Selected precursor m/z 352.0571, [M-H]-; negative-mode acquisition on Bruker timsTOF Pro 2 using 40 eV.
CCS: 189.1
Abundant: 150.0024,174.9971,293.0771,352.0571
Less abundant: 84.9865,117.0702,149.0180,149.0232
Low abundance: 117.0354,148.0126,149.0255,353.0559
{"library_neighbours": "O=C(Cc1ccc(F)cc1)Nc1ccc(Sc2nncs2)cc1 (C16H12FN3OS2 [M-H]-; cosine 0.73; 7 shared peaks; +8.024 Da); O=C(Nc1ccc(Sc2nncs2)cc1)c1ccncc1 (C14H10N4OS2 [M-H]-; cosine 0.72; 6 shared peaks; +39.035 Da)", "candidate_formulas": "C12H18Cl2FN5S (-0.1 ppm), C7H15ClF3N7O2S (-1.4 ppm), C18H15N3OS2 (-3.6 ppm), C12H20ClF4NS2 (-5.1 ppm); 123 CHNOPSFCl formulas within 10 ppm", "formula": "C18H15N3OS2", "fragments": "150.0024 C7H4NOS-, 117.0702 C9H9-, 117.0354 C8H5O-, 84.9865 C2HN2S-", "smiles": "O=C(Nc1ccc(Sc2nncs2)cc1)C1(c2ccccc2)CC1"}
